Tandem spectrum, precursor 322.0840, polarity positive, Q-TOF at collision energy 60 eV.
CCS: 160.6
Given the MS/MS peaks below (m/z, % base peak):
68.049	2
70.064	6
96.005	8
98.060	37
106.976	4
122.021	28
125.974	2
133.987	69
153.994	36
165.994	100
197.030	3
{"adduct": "[M+H]+", "formula": "C12H14F3N3O2S", "smiles": "CN1CC(C(=O)N(C)Cc2nc(C(F)(F)F)cs2)CC1=O"}
